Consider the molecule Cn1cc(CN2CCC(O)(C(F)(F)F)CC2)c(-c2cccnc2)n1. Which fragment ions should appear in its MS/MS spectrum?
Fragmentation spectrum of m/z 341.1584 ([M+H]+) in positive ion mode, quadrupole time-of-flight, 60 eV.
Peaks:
78.0340 / 19%,
104.0497 / 24%,
105.0450 / 46%,
116.0502 / 21%,
117.0576 / 31%,
118.0657 / 19%,
130.0650 / 66%,
131.0609 / 100%,
131.0729 / 30%,
142.0531 / 36%,
143.0608 / 60%,
144.0685 / 16%,
145.0773 / 28%,
157.0640 / 51%,
172.0873 / 42%,
174.1027 / 48%
CCS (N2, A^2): 177.3
